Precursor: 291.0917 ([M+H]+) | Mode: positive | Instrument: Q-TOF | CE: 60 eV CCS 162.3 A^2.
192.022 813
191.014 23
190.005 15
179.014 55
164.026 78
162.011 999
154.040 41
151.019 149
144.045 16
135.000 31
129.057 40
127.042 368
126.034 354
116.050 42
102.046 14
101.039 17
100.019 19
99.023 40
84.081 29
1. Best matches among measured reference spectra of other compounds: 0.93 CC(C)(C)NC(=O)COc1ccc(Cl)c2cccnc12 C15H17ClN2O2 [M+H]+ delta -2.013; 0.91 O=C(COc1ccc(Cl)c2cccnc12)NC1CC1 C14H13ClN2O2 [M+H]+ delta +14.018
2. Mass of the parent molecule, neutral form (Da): 290.0822
3. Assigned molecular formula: C15H15ClN2O2
4. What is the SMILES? O=C(COc1ccc(Cl)c2cccnc12)N1CCCC1
